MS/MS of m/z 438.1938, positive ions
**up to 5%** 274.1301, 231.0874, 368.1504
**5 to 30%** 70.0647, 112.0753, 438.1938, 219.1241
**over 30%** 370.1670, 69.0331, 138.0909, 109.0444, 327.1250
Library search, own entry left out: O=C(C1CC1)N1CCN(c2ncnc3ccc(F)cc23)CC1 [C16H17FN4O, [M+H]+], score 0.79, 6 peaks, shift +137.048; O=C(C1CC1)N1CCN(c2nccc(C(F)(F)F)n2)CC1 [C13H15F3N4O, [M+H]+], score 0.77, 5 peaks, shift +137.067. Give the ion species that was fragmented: [M+H]+. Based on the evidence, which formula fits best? C23H24FN5O3. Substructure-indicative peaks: 109.0444 = fluorobenzyl. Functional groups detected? amide; benzene ring; pyridine; piperazine; pyrimidine; aryl fluoride. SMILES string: Cn1c(=O)n(Cc2ccccc2F)c(=O)c2c(N3CCN(C(=O)C4CC4)CC3)ccnc21. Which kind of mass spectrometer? Orbitrap ID-X. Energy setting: NCE 45%.
